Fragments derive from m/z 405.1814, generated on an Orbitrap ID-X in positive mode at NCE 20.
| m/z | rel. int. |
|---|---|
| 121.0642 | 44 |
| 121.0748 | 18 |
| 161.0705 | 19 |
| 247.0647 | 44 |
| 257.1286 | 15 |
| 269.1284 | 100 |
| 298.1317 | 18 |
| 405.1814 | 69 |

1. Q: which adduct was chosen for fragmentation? [M+H]+
2. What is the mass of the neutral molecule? 404.1736
3. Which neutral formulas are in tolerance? C24H24N2O4 (+1.3 ppm), C23H29ClO4 (-3.2 ppm), C19H25ClN6O2 (+3.4 ppm), C16H28F4N2O3S (-3.8 ppm); 61 CHNOPSFCl formulas within 5 ppm
4. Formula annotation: C24H24N2O4
5. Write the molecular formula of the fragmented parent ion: C24H25N2O4+
6. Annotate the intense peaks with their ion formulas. 269.1284 C16H17N2O2+, 161.0705 C9H9N2O+, 121.0642 C8H9O+
7. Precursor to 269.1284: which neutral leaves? C8H8O2
8. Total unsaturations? 14
9. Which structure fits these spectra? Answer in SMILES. Cc1ccc(OCC(=O)Nc2ccc(NC(=O)COc3ccc(C)cc3)cc2)cc1
